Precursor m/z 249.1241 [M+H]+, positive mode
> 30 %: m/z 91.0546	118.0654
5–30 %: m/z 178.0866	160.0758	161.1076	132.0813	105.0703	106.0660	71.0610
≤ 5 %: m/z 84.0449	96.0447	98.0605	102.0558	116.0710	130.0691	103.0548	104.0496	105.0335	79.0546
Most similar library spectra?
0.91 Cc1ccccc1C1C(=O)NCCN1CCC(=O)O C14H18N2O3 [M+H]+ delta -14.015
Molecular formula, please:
C13H16N2O3
Fragmentation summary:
178.0866 C10H12NO2+, 161.1076 C10H13N2+, 160.0758 C10H10NO+, 118.0654 C8H8N+, 91.0546 C7H7+
Annotated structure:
c1cccc(C2C(=O)NCCN2CCC(=O)O)c1
MS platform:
Bruker timsTOF Pro 2
Which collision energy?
40 eV
CCS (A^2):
155.4
